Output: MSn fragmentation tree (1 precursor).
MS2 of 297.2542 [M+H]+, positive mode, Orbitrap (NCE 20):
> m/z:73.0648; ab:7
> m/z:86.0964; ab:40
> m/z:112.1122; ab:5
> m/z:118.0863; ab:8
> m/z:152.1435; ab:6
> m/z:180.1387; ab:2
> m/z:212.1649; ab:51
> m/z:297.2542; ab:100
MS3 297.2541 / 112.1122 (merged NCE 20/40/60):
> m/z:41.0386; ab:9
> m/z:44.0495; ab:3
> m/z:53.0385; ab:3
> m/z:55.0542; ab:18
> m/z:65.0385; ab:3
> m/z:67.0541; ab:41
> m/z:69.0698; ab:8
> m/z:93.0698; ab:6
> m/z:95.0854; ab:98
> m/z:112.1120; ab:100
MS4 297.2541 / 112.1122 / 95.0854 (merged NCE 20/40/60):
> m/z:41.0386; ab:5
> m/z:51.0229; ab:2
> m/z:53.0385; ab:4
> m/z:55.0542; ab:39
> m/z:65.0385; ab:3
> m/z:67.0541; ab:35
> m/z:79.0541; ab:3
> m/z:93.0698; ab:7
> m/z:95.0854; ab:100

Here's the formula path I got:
C17H33N2O2+, minus C10H19NO2 gives C7H14N+, minus H3N gives C7H11+
- Formula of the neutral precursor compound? C17H32N2O2
- Propose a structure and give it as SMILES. COC(C)(C)C(=O)NCC1(N2CCCCC2)CCCCC1
